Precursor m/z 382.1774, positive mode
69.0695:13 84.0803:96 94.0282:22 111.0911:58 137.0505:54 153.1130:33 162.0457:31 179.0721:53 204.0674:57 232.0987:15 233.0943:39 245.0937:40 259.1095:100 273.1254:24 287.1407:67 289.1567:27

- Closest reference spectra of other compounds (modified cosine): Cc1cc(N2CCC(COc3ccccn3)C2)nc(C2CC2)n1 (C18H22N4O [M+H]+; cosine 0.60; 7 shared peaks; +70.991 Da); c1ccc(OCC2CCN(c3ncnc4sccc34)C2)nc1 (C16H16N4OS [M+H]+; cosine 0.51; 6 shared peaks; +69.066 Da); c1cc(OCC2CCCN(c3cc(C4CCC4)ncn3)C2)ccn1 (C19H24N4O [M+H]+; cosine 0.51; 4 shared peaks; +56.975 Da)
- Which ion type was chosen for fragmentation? [M+H]+
- Composition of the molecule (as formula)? C19H20FN7O
- Can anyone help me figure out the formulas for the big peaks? 287.1407 C14H16FN6+, 259.1095 C12H12FN6+, 84.0803 C5H10N+
- Characteristic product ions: 84.0803 = tetrahydropyridinium (piperidine type)
- Annotation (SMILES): Fc1ccc(Nc2nc(NN=Cc3ccco3)nc(N3CCCCC3)n2)cc1
- What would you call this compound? N-(4-fluorophenyl)-4-[(2E)-2-(furan-2-ylmethylidene)hydrazinyl]-6-(piperidin-1-yl)-1,3,5-triazin-2-amine
- Which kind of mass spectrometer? Orbitrap ID-X
- CE: NCE 60
